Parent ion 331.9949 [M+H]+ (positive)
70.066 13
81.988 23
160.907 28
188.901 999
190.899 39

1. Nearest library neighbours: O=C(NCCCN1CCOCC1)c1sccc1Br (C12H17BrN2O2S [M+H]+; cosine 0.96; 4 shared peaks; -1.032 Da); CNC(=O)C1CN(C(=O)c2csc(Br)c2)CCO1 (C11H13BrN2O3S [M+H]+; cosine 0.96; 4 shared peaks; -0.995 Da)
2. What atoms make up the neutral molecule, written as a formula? C12H14BrNO3S
3. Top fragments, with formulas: 188.901 C5H2BrOS+
4. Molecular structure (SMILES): CC(CN(C(=O)c1sccc1Br)C1CC1)C(=O)O
5. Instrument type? Bruker timsTOF Pro 2
6. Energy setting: 40 eV
7. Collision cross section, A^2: 219.0
